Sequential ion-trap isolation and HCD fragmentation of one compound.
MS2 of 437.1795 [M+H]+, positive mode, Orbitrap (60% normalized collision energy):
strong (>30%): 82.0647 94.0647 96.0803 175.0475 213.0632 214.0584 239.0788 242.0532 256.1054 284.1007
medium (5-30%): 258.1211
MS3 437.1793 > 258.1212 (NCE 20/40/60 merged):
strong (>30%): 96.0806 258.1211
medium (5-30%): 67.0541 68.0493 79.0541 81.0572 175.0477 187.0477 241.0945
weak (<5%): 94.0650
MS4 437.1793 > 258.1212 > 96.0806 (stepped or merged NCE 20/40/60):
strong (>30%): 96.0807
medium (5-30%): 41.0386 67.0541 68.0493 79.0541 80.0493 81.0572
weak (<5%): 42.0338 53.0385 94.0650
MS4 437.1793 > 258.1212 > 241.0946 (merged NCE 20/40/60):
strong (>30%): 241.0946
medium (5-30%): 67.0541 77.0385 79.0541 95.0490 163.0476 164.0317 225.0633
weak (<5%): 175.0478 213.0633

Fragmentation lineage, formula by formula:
C21H24F3N4O3+ -(C9H9NO3)-> C12H15F3N3+ -(C6H5F3N2)-> C6H10N+
C21H24F3N4O3+ -(C9H9NO3)-> C12H15F3N3+ -(H3N)-> C12H12F3N2+
{"formula": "C21H23F3N4O3", "smiles": "c1ccc(OC)c(OC)c1NC(=O)N1CCC2CN(c3ccc(C(F)(F)F)cn3)CC21"}
